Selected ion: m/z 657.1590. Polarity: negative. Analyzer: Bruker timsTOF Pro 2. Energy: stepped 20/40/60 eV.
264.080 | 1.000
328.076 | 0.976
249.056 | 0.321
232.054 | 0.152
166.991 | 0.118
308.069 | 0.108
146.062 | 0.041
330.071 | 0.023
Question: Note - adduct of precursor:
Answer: [2M-H]-
Question: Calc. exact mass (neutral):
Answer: 329.0830
Question: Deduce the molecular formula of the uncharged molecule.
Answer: C15H17ClFNO4
Question: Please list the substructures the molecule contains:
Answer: carboxylic acid; amide; methoxy; benzene ring; pyrrolidine; aryl chloride
Question: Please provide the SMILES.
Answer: c1(Cl)ccc(OC)c(CC(=O)N2CCC(CF)(C(=O)O)C2)c1
